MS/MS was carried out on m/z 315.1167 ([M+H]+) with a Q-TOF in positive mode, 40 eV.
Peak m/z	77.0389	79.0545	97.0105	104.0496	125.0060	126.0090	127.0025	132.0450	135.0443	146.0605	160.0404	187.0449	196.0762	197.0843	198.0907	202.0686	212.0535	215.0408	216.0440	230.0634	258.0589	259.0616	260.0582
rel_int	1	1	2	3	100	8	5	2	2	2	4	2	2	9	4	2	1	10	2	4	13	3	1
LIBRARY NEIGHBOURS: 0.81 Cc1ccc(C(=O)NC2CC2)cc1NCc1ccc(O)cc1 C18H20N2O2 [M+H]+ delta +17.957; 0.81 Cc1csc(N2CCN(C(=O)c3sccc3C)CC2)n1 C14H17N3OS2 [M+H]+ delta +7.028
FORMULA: C17H18N2O2S
SMILES: Cc1ccc(C(=O)NC2CC2)cc1NC(=O)c1sccc1C
